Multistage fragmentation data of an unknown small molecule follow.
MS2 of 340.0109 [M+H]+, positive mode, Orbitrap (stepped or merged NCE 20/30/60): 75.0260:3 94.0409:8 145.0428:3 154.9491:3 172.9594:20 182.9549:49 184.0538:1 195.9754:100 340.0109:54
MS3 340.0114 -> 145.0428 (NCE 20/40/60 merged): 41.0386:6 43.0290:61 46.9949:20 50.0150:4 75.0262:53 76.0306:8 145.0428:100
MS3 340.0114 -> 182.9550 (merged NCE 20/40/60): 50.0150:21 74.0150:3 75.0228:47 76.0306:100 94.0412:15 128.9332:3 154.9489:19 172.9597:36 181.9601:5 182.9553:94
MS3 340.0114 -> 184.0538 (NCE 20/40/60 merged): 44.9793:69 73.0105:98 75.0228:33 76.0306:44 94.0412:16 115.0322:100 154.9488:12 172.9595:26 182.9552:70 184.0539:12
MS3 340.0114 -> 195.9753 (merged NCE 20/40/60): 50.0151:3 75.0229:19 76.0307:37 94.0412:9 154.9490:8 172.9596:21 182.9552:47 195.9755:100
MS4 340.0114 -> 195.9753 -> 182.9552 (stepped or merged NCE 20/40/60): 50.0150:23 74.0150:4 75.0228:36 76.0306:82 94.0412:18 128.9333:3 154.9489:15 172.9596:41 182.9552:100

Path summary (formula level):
C13H15BrN3OS+ -(C8H6BrN)-> C5H9N2OS+
C13H15BrN3OS+ -(C6H5Br)-> C7H10N3OS+
C13H15BrN3OS+ -(C5H8N2OS)-> C8H7BrN+
1. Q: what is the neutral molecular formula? C13H14BrN3OS
2. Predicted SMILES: CCC1SC(NN=C(C)c2ccc(Br)cc2)=NC1=O
